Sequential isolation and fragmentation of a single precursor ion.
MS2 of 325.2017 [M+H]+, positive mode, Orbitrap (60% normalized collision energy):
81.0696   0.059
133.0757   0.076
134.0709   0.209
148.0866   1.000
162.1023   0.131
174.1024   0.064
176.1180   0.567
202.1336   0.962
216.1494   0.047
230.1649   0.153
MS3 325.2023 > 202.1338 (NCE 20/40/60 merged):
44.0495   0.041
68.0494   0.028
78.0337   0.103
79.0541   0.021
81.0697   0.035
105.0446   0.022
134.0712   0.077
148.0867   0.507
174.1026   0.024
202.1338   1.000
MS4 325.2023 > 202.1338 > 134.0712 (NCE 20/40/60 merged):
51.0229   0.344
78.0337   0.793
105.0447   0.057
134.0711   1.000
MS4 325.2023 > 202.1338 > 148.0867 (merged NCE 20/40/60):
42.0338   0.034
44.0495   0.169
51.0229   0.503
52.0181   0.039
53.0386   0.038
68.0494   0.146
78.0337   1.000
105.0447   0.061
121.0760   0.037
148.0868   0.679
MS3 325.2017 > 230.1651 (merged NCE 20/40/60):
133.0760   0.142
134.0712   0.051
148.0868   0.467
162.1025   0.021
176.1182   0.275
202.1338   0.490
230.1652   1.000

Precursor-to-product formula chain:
C19H25N4O+ -(C7H9NO)-> C12H16N3+ -(C5H8)-> C7H8N3+
C19H25N4O+ -(C7H9NO)-> C12H16N3+ -(C4H6)-> C8H10N3+
C19H25N4O+ -(C5H5NO)-> C14H20N3+
1. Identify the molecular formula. C19H24N4O
2. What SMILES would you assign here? c1cc(OCC2CCCN(c3cc(C4CCC4)ncn3)C2)ccn1
